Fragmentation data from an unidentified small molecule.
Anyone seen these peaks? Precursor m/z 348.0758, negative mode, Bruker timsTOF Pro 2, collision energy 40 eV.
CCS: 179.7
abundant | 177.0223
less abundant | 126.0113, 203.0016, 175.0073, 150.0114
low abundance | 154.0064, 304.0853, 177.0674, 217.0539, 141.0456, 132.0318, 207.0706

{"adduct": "[M-H]-", "formula": "C16H16ClN3O4", "smiles": "c1(Cl)cccc(-n2cc(C(=O)N3CCOC(CC(=O)O)C3)cn2)c1"}
